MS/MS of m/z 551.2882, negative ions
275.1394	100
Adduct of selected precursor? [2M-H]-. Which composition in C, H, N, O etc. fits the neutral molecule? C15H20N2O3. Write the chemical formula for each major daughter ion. 275.1394 C15H19N2O3-. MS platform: Bruker timsTOF Pro 2. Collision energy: 20 eV. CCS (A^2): 238.2.
